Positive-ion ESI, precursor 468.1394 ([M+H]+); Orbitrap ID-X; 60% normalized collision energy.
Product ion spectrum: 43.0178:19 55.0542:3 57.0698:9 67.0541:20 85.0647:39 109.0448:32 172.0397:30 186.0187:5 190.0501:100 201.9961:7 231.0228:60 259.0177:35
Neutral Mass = 467.1315
Diagnostic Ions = 109.0448 = fluorobenzyl; 57.0698 = butyl cation
Formula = C24H22FN3O4S
Groups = amide, thioether, benzene ring, furan, pyrimidine, aryl fluoride
Smiles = O=C(CSc1nc2c(oc3ccccc32)c(=O)n1CC1CCCO1)NCc1ccc(F)cc1
